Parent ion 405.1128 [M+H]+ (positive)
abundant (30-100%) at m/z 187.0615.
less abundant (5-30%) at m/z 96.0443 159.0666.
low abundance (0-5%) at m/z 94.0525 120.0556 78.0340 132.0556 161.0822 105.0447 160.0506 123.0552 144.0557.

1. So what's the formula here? C20H16N6O2S
2. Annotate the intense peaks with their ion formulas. 187.0615 C9H7N4O+; 159.0666 C8H7N4+
3. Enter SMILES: c1nn(-c2ccccn2)c(N)c1C(=O)Nc1cccc(NC(=O)c2cccs2)c1
4. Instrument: Orbitrap ID-X
5. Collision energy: stepped or merged NCE 15/20/60
